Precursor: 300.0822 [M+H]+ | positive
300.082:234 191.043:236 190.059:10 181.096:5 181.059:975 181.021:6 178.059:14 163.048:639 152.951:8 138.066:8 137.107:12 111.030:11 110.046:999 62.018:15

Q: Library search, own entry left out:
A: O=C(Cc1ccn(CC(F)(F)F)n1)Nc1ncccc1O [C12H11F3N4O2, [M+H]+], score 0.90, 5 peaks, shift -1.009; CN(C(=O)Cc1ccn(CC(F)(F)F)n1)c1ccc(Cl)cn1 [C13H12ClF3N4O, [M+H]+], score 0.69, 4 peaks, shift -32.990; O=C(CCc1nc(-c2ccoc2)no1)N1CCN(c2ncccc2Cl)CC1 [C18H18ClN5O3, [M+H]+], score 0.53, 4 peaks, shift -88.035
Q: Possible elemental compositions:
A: C20H10FNO (+0.9 ppm), C7H18ClN7S2 (-1.5 ppm), C10H8F3N7O (+2.3 ppm), C9H19Cl2N5S (+3.7 ppm), C12H17N3O2S2 (-4.3 ppm); 23 CHNOPSFCl formulas within 5 ppm
Q: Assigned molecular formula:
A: C10H8F3N7O
Q: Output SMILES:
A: FC(F)(F)Cn1ccc(Cc2nc(-c3ncn[nH]3)no2)n1
Q: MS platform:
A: Orbitrap ID-X
Q: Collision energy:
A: 30% (normalized)
